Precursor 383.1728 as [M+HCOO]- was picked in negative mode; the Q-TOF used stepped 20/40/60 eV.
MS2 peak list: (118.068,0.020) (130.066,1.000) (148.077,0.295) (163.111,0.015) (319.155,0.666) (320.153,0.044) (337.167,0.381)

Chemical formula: C19H22N4O2. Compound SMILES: O=C(NC1CCN(c2ccccn2)C1)NC1c2ccccc2CC1O.
